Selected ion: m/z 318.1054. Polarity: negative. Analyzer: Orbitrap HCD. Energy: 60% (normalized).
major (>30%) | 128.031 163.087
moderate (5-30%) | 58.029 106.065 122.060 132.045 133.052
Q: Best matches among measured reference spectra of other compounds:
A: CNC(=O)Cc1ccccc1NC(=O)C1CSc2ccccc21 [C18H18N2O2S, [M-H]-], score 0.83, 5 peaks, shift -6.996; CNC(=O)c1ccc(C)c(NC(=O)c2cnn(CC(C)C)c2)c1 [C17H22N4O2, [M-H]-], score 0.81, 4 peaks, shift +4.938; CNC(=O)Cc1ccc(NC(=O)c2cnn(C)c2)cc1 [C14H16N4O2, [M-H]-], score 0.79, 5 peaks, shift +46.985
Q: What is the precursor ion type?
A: [M-H]-
Q: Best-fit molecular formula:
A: C16H15F2N3O2
Q: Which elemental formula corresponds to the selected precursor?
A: C16H14F2N3O2-
Q: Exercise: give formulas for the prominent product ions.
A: 163.087 C9H11N2O-; 128.031 C6H4F2N-; 122.060 C7H8NO-; 106.065 C7H8N-; 58.029 C2H4NO-
Q: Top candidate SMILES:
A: CNC(=O)Cc1ccc(NC(=O)Nc2c(F)cccc2F)cc1
